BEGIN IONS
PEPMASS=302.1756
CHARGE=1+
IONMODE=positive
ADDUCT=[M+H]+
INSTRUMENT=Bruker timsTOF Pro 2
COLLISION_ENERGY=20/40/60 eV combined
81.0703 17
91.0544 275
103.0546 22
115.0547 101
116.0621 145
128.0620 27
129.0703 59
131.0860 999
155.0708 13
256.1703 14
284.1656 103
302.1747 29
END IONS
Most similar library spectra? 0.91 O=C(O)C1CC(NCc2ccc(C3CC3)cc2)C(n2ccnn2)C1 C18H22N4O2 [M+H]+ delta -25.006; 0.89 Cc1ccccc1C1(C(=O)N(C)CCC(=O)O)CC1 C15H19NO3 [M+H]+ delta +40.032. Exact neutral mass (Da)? 301.1678. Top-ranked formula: C18H23NO3. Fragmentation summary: 131.0860 C10H11+, 116.0621 C9H8+, 91.0544 C7H7+. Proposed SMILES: c1(C2CC2)ccc(CNC(=O)C2CCCC(C(=O)O)C2)cc1.
